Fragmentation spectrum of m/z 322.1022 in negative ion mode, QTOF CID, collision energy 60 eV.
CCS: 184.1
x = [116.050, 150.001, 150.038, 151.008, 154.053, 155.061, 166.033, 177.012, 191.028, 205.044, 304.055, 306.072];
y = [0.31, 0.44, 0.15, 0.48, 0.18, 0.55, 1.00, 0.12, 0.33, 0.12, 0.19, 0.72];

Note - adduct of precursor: [M-H]-
Identify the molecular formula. C18H17N3OS
Assigned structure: CCc1c(C)sc2nc(Cc3c[nH]c4ccccc34)[nH]c(=O)c12
